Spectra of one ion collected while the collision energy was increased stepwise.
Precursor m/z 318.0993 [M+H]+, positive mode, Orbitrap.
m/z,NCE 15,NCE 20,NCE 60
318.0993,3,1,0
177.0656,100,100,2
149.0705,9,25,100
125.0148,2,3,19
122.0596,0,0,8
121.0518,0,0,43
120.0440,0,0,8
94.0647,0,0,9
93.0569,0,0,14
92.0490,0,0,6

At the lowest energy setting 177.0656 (C9H9N2O2+) is the base peak; at the highest, 149.0705 (C8H9N2O+) is.
Fragments: 177.0656 C9H9N2O2+; 149.0705 C8H9N2O+; 125.0148 C7H6Cl+
Formula: C16H16ClN3O2
Smiles: O=C(Cn1nc(C2CC2)ccc1=O)NCc1ccc(Cl)cc1
